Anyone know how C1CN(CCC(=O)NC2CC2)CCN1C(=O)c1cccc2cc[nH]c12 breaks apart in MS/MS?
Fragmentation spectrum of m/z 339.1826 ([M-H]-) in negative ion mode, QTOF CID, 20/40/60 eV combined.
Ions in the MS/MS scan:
>30% at m/z 228.114.
5-30% at m/z 116.051, 159.056, 339.184.
<5% at m/z 115.042, 141.045, 173.071.
Ion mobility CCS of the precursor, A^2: 177.3
